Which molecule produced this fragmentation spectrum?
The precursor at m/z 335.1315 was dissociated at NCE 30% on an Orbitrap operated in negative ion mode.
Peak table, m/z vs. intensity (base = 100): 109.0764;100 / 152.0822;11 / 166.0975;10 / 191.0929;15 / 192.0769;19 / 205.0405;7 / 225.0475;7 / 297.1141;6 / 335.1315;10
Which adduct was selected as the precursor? [M-H]-. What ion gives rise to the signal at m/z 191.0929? C9H11N4O-. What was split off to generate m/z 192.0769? C7H7F2N. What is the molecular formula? C16H18F2N4O2. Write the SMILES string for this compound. CCc1nc(N)n(CC(=O)NCc2ccc(F)cc2F)c(=O)c1C.
